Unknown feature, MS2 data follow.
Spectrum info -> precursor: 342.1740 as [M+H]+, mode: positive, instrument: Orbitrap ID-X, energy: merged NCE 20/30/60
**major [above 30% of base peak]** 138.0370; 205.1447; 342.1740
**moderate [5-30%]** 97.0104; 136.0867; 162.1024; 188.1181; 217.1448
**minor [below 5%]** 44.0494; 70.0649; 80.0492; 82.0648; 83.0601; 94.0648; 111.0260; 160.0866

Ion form [M+H]+; neutral M computed as 342.1740 - 1.0073 = 341.1667.
Candidates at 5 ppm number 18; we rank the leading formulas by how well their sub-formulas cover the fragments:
C18H23N5S -2.0 ppm, 100%
C15H21F2N5O2 +1.1 ppm, 60%
C18H20FN5O +4.5 ppm, 60%
C17H27NO4S +1.9 ppm, 45%
C18H23N5S accounts for the largest share of fragment intensity and is selected (-2.0 ppm, RDBE 10).
Assign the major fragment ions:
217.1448 C12H17N4+, loss of C6H7NS
205.1447 C11H17N4+, loss of C7H7NS
188.1181 C11H14N3+, loss of C7H10N2S
162.1024 C9H12N3+, loss of C9H12N2S
138.0370 C7H8NS+, loss of C11H16N4
Assigned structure c1cc(N2CCN(Cc3nc4c(s3)CCC4)CC2)nnc1C1CC1; molecular formula C18H23N5S.
